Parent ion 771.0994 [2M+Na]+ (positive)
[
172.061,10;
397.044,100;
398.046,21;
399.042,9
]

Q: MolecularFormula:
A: C15H13F3N2O4S
Q: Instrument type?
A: Bruker timsTOF Pro 2
Q: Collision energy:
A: 20/40/60 eV combined
Q: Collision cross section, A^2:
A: 258.4
